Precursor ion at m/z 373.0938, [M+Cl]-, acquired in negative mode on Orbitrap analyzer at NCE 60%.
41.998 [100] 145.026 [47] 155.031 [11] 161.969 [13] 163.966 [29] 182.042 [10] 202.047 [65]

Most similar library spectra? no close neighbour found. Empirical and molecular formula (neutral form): C17H17F3N2O2. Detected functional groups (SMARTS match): alcohol; urea; benzene ring; trifluoromethyl. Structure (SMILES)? Cc1ccc(NC(=O)NCC(O)c2ccc(C(F)(F)F)cc2)cc1.
